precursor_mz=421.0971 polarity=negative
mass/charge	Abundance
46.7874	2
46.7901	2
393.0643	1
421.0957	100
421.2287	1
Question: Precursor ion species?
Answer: [M-H]-
Question: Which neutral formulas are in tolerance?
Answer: C14H28Cl2N2O6S (-0.3 ppm), C21H18N4O4S (-1.2 ppm), C21H15F5N2O2 (-2.4 ppm), C18H24F2O5S2 (+2.5 ppm); 124 CHNOPSFCl formulas within 5 ppm
Question: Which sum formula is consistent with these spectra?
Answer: C21H18N4O4S
Question: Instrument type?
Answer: Orbitrap ID-X
Question: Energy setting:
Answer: NCE 20
